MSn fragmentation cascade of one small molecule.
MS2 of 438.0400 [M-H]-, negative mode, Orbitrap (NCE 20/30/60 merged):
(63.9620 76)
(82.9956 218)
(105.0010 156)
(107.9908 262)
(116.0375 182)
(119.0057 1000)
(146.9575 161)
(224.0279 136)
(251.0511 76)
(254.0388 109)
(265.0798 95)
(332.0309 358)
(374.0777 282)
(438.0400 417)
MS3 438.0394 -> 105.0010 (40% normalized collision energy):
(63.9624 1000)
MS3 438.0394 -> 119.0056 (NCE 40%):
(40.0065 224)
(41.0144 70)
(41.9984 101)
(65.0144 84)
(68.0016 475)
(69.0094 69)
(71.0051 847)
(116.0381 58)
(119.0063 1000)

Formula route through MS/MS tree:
C18H14F2N3O4S2- -(C15H9F2N3O2S)-> C3H5O2S-
C18H14F2N3O4S2- -(C15H13NO3S2)-> C3HF2N2O-
Molecular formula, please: C18H15F2N3O4S2. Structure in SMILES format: CC1CC(NC(=O)c2ccc(-c3noc(C(F)F)n3)cc2)c2ccsc2S1(=O)=O.
